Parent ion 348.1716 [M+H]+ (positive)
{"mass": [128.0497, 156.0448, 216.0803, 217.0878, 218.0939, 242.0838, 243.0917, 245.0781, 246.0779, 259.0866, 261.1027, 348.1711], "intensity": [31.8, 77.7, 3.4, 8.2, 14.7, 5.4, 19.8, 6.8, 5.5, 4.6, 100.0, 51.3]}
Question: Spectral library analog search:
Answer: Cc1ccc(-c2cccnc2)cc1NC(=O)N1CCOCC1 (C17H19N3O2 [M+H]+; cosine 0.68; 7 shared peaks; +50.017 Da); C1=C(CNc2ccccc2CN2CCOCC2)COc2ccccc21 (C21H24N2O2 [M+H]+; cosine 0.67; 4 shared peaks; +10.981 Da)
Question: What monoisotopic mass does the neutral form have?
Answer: 347.1634
Question: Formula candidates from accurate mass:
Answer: C14H21N9S (+0.8 ppm), C15H26ClF4NO (+1.2 ppm), C21H21N3O2 (+2.7 ppm); 51 CHNOPSFCl formulas within 10 ppm
Question: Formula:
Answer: C21H21N3O2
Question: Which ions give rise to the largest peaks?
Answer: 261.1027 C17H13N2O+; 156.0448 C10H6NO+; 128.0497 C9H6N+
Question: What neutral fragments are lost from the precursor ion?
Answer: C4H9NO (morpholine) to 261.1027
Question: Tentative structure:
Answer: O=C(Nc1cccc(CN2CCOCC2)c1)c1cccc2cccnc12
Question: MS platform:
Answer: Bruker timsTOF Pro 2
Question: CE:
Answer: 20/40/60 eV combined
Question: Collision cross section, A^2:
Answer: 188.0
